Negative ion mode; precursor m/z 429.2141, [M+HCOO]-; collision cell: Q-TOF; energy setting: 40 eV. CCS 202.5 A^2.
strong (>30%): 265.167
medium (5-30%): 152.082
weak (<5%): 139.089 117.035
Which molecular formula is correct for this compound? C21H28N4O3. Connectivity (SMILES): CCc1nn(C)c(OC)c1CNC(=O)C1CCCN1C(=O)Cc1ccccc1. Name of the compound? N-[(3-ethyl-5-methoxy-1-methyl-1H-pyrazol-4-yl)methyl]-1-(2-phenylacetyl)pyrrolidine-2-carboxamide.
